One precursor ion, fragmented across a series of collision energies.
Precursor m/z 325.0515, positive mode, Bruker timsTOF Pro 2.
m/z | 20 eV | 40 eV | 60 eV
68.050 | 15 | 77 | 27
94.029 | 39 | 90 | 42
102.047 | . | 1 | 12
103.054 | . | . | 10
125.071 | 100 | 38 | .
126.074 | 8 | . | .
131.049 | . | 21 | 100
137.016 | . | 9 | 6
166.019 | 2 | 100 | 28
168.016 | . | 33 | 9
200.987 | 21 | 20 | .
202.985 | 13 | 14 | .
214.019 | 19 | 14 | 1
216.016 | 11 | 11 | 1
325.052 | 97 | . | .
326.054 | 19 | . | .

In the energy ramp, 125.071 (C6H9N2O+) starts as the base peak and 131.049 (C9H7O+) ends as it.
{"adduct": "[M+H]+", "formula": "C15H14Cl2N2O2", "name": "N-(4,6-dichloro-2-hydroxy-2,3-dihydro-1H-inden-1-yl)-N-methyl-1H-pyrrole-3-carboxamide", "smiles": "c1cc(C(=O)N(C)C2c3cc(Cl)cc(Cl)c3CC2O)c[nH]1"}
